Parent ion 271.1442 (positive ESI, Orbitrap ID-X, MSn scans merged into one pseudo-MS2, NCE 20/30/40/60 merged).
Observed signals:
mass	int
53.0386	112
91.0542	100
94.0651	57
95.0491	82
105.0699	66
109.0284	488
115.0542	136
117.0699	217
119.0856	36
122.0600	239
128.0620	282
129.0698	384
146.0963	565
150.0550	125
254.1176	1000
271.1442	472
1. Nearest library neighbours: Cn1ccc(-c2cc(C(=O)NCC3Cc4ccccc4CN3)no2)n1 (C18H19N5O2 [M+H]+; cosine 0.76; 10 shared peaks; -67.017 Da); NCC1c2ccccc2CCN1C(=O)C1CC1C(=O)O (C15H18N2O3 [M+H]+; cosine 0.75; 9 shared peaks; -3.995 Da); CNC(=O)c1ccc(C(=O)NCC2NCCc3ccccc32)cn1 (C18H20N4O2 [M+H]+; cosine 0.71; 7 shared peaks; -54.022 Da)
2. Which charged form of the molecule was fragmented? [M+H]+
3. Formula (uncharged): C16H18N2O2
4. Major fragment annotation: 254.1176 C16H16NO2+; 146.0963 C10H12N+; 129.0698 C10H9+; 128.0620 C10H8+; 109.0284 C6H5O2+
5. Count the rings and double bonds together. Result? 9
